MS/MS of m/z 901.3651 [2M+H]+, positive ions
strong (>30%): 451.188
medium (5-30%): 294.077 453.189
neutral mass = 450.1791
formula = C25H26N2O6
precursor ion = C50H53N4O12+
instrument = Bruker timsTOF Pro 2
collision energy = 40 eV
ccs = 284.8
